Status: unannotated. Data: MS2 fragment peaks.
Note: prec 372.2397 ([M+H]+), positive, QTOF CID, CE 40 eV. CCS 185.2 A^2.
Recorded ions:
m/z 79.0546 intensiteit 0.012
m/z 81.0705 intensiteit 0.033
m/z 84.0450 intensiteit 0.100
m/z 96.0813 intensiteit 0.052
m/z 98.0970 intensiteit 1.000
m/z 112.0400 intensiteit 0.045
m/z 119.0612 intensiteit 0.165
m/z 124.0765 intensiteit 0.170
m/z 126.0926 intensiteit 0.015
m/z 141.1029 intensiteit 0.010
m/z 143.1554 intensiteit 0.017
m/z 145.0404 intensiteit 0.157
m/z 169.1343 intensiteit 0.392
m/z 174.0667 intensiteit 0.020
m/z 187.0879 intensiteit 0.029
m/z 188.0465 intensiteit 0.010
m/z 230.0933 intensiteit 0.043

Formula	C20H29N5O2
Smiles	CC(CNC(=O)N1CCC(CN(C)C)CC1)c1nc(-c2ccccc2)no1
